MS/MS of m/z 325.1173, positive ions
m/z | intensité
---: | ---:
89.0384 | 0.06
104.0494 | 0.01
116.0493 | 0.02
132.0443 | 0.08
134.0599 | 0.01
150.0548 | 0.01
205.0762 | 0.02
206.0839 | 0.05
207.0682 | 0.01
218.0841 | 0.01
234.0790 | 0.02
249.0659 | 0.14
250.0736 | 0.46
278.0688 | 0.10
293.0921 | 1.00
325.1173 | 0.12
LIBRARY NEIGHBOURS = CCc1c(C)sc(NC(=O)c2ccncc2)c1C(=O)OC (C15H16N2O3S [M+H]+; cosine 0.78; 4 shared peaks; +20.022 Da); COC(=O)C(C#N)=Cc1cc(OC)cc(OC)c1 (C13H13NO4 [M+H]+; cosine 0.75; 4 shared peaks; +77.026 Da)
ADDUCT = [M+H]+
FORMULA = C18H16N2O4
SMILES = COC(=O)c1ncn(-c2ccc(OC)cc2)c1-c1ccccc1O
INSTRUMENT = Orbitrap ID-X
COLLISION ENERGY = stepped or merged NCE 15/20/60
